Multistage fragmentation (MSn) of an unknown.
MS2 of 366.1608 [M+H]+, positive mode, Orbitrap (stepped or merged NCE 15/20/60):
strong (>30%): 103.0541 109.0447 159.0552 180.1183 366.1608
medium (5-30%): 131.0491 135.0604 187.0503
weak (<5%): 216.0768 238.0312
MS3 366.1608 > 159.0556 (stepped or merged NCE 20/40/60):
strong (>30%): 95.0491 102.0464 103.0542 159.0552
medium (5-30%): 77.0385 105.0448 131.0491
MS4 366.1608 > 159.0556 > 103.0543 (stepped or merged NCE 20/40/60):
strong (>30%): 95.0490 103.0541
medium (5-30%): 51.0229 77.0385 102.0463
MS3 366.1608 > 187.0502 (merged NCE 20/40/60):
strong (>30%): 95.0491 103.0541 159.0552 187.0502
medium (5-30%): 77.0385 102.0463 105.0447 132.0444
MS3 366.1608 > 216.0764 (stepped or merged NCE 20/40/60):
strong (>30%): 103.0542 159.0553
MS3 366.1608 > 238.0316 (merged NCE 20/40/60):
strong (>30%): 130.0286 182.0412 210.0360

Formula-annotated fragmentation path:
C21H21FN3O2+ -(C12H14FNO)-> C9H7N2O+ -(CN2O)-> C8H7+
C21H21FN3O2+ -(C11H14FN)-> C10H7N2O2+
C21H21FN3O2+ -(C10H11F)-> C11H10N3O2+
Formula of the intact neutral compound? C21H20FN3O2
Inferred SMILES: C1CCC(Cc2ccc(F)cc2)N1C(=O)Cc1n[nH]c(=O)c2ccccc12
